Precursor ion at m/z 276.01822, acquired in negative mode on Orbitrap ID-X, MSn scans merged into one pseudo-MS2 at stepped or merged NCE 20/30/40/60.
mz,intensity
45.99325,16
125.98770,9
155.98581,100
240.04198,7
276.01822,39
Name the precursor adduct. [M-H]-
Molecular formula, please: C12H8ClN3O3
Main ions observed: 155.98581 C6H3ClNO2-, 125.98770 C6H3ClO-, 45.99325 NO2-
Identify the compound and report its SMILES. O=C(Nc1ccncc1)c1cc([N+](=O)[O-])ccc1Cl
Which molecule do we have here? 2-Chloro-5-nitro-N-4-pyridinylbenzamide
